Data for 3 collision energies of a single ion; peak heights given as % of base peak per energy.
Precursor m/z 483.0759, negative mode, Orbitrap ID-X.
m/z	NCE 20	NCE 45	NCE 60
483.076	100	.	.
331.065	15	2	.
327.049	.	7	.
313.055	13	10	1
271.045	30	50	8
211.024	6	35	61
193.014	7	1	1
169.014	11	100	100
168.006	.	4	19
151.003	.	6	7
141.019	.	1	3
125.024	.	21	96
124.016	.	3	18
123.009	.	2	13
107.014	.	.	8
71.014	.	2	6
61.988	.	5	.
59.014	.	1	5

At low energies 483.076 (C20H19O14-) dominates the spectrum; 169.014 (C7H5O5-) does so at high energies.
Ion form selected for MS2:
[M-H]-
Based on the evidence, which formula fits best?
C20H20O14
Structural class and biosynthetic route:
Shikimates and Phenylpropanoids; Phenolic acids (C6-C1); Gallotannins
Elucidated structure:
O=C(OCC1OC(OC(=O)c2cc(O)c(O)c(O)c2)C(O)C(O)C1O)c1cc(O)c(O)c(O)c1
Biological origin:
Phyllanthus emblica, Terminalia chebula, Vachellia tortilis and others
